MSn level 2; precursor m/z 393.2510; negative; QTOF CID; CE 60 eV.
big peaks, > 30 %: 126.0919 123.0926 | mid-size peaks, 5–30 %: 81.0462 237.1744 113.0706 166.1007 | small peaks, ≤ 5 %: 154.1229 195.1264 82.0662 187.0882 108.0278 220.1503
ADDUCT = [M+HCOO]-
NEUTRAL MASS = 348.2525
PRECURSOR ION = C20H33N4O4-
FRAGMENTS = 237.1744 C12H21N4O-, 126.0919 C7H12NO-, 123.0926 C7H11N2-, 113.0706 C5H9N2O-, 81.0462 C4H5N2-
FORMULA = C19H32N4O2
RDBE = 6
GROUPS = amide, pyrazole
SMILES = Cc1nn(C(C)C)cc1C(=O)NC(C)C(C)NC(=O)C1CCCCC1
